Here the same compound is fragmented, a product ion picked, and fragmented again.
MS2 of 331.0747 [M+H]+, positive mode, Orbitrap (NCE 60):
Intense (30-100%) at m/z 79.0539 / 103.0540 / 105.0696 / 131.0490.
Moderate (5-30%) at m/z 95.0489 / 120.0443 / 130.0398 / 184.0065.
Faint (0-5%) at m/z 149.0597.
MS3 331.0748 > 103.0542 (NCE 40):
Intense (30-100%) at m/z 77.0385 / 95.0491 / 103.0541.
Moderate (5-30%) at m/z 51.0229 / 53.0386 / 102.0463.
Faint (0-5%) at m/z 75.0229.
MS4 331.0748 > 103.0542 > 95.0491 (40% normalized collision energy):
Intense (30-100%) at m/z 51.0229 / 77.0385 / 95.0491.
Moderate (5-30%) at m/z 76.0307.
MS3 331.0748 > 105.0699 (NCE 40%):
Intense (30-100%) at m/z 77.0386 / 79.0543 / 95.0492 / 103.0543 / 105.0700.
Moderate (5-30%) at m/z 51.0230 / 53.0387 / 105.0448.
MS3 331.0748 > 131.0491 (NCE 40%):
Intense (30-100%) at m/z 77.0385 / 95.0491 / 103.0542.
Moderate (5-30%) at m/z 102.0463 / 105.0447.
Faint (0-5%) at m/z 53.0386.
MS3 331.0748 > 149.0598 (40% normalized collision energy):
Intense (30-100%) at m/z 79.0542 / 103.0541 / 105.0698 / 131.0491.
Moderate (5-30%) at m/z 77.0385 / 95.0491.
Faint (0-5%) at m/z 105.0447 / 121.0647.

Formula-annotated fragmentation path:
C16H15N2O4S+ -(C8H8N2O4S)-> C8H7+
C16H15N2O4S+ -(C8H6N2O4S)-> C8H9+
C16H15N2O4S+ -(C7H8N2O3S)-> C9H7O+
C16H15N2O4S+ -(C7H6N2O2S)-> C9H9O2+
From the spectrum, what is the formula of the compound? C16H14N2O4S
Candidate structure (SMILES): N#Cc1ccccc1S(=O)(=O)NCCc1cccc(C(=O)O)c1
